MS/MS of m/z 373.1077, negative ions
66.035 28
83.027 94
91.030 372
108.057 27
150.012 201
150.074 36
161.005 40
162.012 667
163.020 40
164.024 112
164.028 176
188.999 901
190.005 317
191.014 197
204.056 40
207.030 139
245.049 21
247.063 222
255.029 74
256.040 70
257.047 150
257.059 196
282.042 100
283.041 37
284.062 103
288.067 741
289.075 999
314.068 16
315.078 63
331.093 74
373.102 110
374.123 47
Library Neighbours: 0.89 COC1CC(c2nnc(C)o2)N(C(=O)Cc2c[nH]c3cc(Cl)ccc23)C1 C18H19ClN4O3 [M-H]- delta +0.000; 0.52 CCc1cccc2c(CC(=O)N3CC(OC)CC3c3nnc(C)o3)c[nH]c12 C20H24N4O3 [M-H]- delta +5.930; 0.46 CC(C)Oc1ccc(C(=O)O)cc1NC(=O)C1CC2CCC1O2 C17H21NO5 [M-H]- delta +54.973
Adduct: [M-H]-
Formula: C18H19ClN4O3
Fragments: 331.093 C16H16ClN4O2-; 91.030 C5H3N2-
Name: 2-(5-chloro-1H-indol-3-yl)-1-[(2R,4R)-4-methoxy-2-(5-methyl-1,3,4-oxadiazol-2-yl)pyrrolidin-1-yl]ethan-1-one
Smiles: COC1CC(c2nnc(C)o2)N(C(=O)Cc2c[nH]c3ccc(Cl)cc23)C1
Instrument: Bruker timsTOF Pro 2
Collision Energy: 40 eV
Ccs: 182.5
